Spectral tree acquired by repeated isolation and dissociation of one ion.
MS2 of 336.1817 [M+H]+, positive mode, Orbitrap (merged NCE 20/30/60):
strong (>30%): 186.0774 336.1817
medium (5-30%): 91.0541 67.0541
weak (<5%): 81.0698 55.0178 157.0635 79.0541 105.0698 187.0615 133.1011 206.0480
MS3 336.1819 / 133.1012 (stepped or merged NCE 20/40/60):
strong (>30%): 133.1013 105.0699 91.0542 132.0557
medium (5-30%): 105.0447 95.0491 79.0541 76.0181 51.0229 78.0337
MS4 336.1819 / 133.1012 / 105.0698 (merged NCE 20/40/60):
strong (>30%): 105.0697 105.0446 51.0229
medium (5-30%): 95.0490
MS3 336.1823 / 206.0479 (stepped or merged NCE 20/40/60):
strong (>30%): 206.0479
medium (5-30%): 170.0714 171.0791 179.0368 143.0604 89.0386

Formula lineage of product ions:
C19H22N5O+, minus C6H16N3 gives C13H6N2O+
1. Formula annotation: C19H21N5O
2. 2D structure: n1cccc(-c2noc(C3CC3C3CCCCC3)n2)c1-n1cccn1
